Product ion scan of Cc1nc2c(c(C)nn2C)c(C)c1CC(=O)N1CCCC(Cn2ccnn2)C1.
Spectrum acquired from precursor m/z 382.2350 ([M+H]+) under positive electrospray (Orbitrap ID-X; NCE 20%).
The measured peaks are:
- above 30% of base peak: 382.235
- 5-30%: 98.096 167.129 188.118 216.113
